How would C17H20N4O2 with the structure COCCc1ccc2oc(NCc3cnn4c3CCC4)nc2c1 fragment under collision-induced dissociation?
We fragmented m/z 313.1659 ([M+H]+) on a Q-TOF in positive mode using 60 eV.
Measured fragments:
+++, over 30%: m/z 121.0767 [C7H9N2+]
++, 5 to 30%: m/z 77.0384 [C6H5+]	79.0291 [C4H3N2+]	94.0655	106.0529 [C6H6N2+]
+, up to 5%: m/z 81.0449 [C4H5N2+]	92.0504 [C6H6N+]	119.0610 [C7H7N2+]
